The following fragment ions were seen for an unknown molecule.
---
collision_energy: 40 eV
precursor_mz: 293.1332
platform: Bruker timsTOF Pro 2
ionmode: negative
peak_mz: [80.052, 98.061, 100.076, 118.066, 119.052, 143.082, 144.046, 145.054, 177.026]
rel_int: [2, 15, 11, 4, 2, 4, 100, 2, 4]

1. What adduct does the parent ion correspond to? [M-H]-
2. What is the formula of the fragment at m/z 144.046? C9H6NO-
3. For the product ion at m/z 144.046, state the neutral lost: C6H15NOS
4. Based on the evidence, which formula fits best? C15H22N2O2S
5. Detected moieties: alcohol, urea, thioether, benzene ring, pyrrolidine
6. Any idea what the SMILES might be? CSCc1cccc(CNC(=O)N2CCCC2CO)c1
